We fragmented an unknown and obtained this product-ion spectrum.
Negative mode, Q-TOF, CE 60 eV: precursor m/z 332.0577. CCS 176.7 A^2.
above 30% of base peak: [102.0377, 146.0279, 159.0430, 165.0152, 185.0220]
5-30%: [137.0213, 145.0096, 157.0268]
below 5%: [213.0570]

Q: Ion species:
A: [M-H]-
Q: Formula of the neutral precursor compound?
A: C14H14F3NO3S
Q: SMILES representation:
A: O=C(Cc1ccc(C(F)(F)F)cc1)NC1(C(=O)O)CCSC1
